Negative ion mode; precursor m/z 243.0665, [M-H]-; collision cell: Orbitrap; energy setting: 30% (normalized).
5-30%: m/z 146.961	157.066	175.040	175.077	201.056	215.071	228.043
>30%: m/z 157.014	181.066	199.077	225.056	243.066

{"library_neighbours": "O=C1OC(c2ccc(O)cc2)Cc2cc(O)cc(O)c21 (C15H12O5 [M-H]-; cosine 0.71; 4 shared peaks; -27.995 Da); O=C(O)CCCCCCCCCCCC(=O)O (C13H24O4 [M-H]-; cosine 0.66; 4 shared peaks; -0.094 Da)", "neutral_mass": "244.0736", "formula": "C14H12O4", "fragments": "225.056 C14H9O3-, 215.071 C13H11O3-, 199.077 C13H11O2-, 181.066 C13H9O-", "rdbe": "9", "smiles": "c1(O)cccc(O)c1C=Cc1cc(O)cc(O)c1", "name": "Gnetol", "main_family": "Gnetaceae"}
